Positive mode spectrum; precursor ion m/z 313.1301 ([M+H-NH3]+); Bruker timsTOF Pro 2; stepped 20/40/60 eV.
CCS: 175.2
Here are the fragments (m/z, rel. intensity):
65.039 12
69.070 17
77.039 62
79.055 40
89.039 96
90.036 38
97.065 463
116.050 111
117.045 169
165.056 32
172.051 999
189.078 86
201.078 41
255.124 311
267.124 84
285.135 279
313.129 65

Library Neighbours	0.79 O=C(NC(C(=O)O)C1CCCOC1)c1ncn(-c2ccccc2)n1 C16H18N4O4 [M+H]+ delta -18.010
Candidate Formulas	C15H27Cl2F2N (+1.6 ppm), C16H19N5O3 (+1.8 ppm), C10H21F2N5O5 (-5.2 ppm); 41 CHNOPSFCl formulas within 10 ppm
Formula	C16H19N5O3
Rdbe	10
Smiles	NC(=O)C1(CNC(=O)c2cnn(-c3ccccc3)n2)CCOCC1
